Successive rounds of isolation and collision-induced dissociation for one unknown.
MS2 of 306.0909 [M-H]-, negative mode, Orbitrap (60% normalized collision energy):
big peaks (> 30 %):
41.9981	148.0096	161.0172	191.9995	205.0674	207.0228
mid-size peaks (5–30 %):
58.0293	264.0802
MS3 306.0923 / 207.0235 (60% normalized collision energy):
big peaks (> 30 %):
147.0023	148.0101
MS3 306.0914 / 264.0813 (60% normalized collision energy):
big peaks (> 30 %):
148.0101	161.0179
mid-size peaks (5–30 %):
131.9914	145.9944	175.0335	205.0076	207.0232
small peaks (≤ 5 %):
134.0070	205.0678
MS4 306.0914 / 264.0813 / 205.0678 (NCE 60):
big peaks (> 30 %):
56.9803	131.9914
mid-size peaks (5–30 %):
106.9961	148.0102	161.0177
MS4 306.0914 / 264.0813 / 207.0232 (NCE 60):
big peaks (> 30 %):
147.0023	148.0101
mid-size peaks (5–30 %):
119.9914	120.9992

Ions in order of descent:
C14H16N3O3S-, minus C5H9NO gives C9H7N2O2S-
C14H16N3O3S-, minus C2H2O gives C12H14N3O2S-, minus C2H3O2 gives C10H11N3S-
C14H16N3O3S-, minus C2H2O gives C12H14N3O2S-, minus C3H7N gives C9H7N2O2S-
Q: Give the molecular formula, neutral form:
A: C14H17N3O3S
Q: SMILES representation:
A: c12sccc1c(NCCCNC(C)=O)ncc2C(=O)OC
